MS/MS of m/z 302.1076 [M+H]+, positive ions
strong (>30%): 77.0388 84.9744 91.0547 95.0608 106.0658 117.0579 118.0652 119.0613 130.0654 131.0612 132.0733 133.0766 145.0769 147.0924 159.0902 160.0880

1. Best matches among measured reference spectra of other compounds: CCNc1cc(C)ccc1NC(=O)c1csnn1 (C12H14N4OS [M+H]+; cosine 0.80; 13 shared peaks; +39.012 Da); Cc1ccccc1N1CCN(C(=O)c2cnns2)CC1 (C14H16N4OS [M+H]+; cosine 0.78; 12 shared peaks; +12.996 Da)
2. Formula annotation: C14H15N5OS
3. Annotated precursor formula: C14H16N5OS+
4. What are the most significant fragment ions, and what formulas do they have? 160.0880 C9H10N3+; 147.0924 C9H11N2+; 145.0769 C9H9N2+; 131.0612 C8H7N2+; 130.0654 C9H8N+; 118.0652 C8H8N+; 117.0579 C8H7N+; 91.0547 C7H7+
5. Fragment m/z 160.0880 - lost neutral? C5H6N2OS
6. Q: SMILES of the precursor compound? Cn1nccc1C1=CC2CCC(C1)N2C(=O)c1csnn1
7. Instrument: Bruker timsTOF Pro 2
8. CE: 60 eV
9. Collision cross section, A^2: 171.6
